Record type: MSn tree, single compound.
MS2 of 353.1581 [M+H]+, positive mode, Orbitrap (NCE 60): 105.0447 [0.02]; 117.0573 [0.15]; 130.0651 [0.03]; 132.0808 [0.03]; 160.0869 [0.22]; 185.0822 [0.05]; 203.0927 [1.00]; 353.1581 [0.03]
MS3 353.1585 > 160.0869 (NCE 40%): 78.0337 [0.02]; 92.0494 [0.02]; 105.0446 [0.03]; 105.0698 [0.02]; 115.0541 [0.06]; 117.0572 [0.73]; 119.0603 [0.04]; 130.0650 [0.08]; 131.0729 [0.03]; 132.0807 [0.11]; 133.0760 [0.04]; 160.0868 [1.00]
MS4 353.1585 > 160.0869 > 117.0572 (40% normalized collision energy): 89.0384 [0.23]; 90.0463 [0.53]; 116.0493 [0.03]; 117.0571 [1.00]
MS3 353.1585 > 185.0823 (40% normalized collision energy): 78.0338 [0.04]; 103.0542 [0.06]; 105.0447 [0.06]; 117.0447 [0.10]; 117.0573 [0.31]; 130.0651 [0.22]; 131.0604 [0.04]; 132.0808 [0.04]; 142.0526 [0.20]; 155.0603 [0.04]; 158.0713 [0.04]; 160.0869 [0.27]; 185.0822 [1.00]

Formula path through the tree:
C17H20F3N4O+ -(C8H10F3NO)-> C9H10N3+ -(CH3N2)-> C8H7N+
C17H20F3N4O+ -(C7H11F3O)-> C10H9N4+
Formula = C17H19F3N4O
Smiles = Cn1nc(-c2cccnc2)cc1C(=O)NC1(C(F)(F)F)CCCCC1
